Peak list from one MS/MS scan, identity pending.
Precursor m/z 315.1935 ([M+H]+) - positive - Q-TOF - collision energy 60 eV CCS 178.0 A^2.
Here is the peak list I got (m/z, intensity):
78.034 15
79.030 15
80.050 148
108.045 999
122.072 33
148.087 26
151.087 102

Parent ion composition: C16H23N6O+. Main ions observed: 151.087 C8H11N2O+, 108.045 C6H6NO+, 80.050 C5H6N+. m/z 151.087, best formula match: C8H11N2O+. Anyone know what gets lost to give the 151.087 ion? C8H12N4. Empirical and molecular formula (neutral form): C16H22N6O. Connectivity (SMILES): N(CCN1CCN(c2ncccn2)CC1)C(=O)c1cccn1C.
